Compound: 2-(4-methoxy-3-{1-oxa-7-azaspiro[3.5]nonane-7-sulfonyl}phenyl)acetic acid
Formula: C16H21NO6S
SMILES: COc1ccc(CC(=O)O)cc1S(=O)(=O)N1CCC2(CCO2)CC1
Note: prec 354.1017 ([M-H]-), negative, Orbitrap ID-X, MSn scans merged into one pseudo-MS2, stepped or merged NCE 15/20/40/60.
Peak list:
63.9623 : 16%; 107.0504 : 18%; 121.0295 : 17%; 122.0375 : 22%; 123.0451 : 81%; 168.9964 : 55%; 171.0122 : 20%; 186.0231 : 19%; 295.0883 : 100%; 296.0961 : 46%; 310.1123 : 45%; 327.0785 : 38%
